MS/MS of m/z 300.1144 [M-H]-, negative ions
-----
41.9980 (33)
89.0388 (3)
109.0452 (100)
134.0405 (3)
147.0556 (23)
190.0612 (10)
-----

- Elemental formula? C16H16FN3O2
- Any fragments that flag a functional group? 41.9980 = cyanate
- Structural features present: amide, benzene ring, aryl fluoride
- Canonical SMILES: O=C(Cc1cccc(F)c1)NC1CCc2n[nH]c(=O)cc2C1
- Which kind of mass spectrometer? Orbitrap ID-X
- Collision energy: 60% (normalized)
